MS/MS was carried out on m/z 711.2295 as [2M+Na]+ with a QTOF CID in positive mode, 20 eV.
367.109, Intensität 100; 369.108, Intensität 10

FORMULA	C18H20N2O3S
